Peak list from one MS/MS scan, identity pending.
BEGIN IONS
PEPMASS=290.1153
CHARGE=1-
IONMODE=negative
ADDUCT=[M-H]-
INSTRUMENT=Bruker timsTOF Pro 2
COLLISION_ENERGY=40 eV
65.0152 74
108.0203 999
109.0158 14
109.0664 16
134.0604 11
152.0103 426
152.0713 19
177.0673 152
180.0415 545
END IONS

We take [M-H]-, so the intact neutral weighs 290.1153 + 1.0073 = 291.1226 Da.
Even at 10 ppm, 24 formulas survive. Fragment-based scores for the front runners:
C14H17N3O4 +2.3 ppm, 100%
C12H22NO5P -3.4 ppm, 100%
C13H22ClNO4 -4.0 ppm, 100%
C10H21F3NO3P +5.0 ppm, 97%
C8H18N7O3P +5.8 ppm, 100%
Tie-break: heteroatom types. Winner C14H17N3O4 (+2.3 ppm, RDBE 8); runner-up C12H22NO5P needs more element kinds.
Product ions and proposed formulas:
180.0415 C7H6N3O3-, loss of C7H10O
152.0103 C5H2N3O3-, loss of C9H14O
108.0203 C4H2N3O-, loss of C10H14O3
65.0152 C3HN2-, loss of C11H15NO4
The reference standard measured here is ethyl 5-(5-ethyl-3-methylfuran-2-amido)-1H-pyrazole-3-carboxylate, C14H17N3O4, c1c(CC)oc(C(=O)Nc2cc(C(=O)OCC)n[nH]2)c1C.
